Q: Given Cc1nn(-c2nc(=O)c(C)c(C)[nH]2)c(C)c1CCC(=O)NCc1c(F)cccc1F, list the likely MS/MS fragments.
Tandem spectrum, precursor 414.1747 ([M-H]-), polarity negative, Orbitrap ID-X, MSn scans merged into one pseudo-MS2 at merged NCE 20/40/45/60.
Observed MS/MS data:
(414.172,22%) (C21H22F2N5O2-);(270.135,100%) (C14H16N5O-);(217.109,43%) (C11H13N4O-);(215.093,10%) (C11H11N4O-);(149.027,8%);(148.087,16%) (C8H10N3-);(120.056,23%);(113.020,17%) (C6H3F2-);(95.061,12%) (C5H7N2-);(93.014,38%) (C6H2F-);(73.008,27%) (C6H-);(40.019,8%) (C2H2N-)
